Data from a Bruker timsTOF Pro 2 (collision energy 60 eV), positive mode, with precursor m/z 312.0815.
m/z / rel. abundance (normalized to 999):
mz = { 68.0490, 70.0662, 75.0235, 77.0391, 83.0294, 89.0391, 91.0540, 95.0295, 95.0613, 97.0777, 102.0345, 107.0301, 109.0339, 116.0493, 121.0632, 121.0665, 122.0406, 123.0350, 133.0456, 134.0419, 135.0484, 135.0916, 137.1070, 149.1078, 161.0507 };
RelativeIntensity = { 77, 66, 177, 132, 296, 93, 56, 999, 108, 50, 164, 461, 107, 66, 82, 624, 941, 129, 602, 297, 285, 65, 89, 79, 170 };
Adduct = [M+H]+
Formula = C13H14FN3O3S
Smiles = c1(-n2cc(S(=O)(=O)N3CCC(O)C3)cn2)ccccc1F
